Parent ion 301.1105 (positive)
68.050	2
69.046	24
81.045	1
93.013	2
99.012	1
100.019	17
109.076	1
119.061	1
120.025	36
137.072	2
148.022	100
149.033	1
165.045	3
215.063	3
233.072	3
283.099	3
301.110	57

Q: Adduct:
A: [M+H]+
Q: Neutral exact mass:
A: 300.1023
Q: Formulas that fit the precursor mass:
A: C15H13FN4O2 (+3.2 ppm), C11H18F2O7 (+3.9 ppm), C11H19ClF2N2O3 (-6.7 ppm); 43 CHNOPSFCl formulas within 10 ppm
Q: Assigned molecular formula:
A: C15H13FN4O2
Q: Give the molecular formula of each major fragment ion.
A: 215.063 C12H8FN2O+, 165.045 C11H5N2+, 120.025 C7H3FN+, 100.019 C7H2N+, 69.046 C3H5N2+
Q: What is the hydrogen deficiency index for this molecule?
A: 11
Q: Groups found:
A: amide; alcohol; nitrile; benzene ring; pyrazole; aryl fluoride
Q: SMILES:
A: N#Cc1cc(C(=O)NC2CC(O)C2n2cccn2)ccc1F
Q: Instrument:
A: Bruker timsTOF Pro 2
Q: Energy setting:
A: 20/40/60 eV combined
